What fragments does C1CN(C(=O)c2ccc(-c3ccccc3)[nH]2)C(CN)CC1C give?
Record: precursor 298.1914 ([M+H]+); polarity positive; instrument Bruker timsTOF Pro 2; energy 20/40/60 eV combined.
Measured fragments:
m/e = 70.065,83.086,110.097,112.113,115.055,129.139,142.066,144.081,155.119,170.061,281.165,298.192
RA = 4,7,4,48,100,61,8,3,40,92,23,67
ion = C4H8N+,C6H11+,C7H12N+,C7H14N+,-,C7H17N2+,C10H8N+,C10H10N+,C8H15N2O+,C11H8NO+,C18H21N2O+,C18H24N3O+
